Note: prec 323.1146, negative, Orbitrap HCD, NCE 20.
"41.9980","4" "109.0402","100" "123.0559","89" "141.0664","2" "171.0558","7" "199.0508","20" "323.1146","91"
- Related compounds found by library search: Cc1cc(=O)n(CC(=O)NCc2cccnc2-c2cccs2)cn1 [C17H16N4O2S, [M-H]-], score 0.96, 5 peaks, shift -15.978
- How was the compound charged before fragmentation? [M-H]-
- Exact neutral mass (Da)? 324.1222
- Formula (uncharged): C17H16N4O3
- Label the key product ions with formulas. 199.0508 C11H7N2O2-; 171.0558 C10H7N2O-; 123.0559 C6H7N2O-; 109.0402 C5H5N2O-; 41.9980 CNO-
- Give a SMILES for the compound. Cc1cc(=O)n(CC(=O)NCc2ccc(-c3ccoc3)nc2)cn1
